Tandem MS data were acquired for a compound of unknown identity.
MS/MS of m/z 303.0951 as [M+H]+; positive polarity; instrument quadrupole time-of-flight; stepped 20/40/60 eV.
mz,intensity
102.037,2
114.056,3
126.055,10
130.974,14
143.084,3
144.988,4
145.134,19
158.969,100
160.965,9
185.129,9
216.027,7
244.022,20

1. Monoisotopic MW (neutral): 302.0871
2. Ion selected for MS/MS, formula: C11H19N4O2S2+
3. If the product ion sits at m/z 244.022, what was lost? C3H9N
4. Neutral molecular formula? C11H18N4O2S2
5. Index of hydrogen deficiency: 5
6. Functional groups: amide, thioether
7. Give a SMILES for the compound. CCN(CC(=O)NC(C)C)C(=O)CSc1nncs1
